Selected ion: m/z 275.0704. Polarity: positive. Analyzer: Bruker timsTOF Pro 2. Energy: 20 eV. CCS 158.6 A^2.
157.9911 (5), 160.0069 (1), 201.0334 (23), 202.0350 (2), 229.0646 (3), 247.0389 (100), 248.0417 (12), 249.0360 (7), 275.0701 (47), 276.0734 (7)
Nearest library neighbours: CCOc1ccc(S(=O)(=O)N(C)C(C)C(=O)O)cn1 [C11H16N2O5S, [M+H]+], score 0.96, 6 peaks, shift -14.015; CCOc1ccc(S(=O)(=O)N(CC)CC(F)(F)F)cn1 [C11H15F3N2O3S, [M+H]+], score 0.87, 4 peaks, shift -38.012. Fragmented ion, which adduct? [M+H]+. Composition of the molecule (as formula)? C10H14N2O5S. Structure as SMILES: S(=O)(=O)(NC(C)C(=O)O)c1ccc(OCC)nc1. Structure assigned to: (2S)-2-(6-ethoxypyridine-3-sulfonamido)propanoic acid.
